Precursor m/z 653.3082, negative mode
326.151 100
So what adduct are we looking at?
[2M-H]-
Predicted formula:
C18H21N3O3
Main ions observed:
326.151 C18H20N3O3-
Instrument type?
Bruker timsTOF Pro 2
CE:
20 eV
Collision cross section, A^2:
259.2
